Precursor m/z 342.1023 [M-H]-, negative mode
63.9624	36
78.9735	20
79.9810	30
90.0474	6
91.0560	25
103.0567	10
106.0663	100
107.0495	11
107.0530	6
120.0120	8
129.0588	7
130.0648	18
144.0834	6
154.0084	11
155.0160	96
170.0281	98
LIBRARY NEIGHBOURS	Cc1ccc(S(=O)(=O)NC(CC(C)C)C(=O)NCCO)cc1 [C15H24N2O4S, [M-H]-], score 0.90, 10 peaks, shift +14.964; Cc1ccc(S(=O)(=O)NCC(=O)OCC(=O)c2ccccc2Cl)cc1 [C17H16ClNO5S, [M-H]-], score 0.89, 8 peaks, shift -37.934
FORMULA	C15H21NO6S
SMILES	O=C(O)c1c(C)cccc1S(=O)(=O)NC(C)COC1CCOC1
INSTRUMENT	Bruker timsTOF Pro 2
COLLISION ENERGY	60 eV
CCS	256.4
